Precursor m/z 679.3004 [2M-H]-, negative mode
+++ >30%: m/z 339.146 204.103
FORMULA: C18H20N4O3
FRAGMENTS: 339.146 C18H19N4O3-, 204.103 C12H14NO2-
SMILES: N1(C(=O)Nc2ccnnc2C)CCC(c2ccccc2C(=O)O)CC1
INSTRUMENT: Bruker timsTOF Pro 2
COLLISION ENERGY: 20 eV
CCS: 263.6
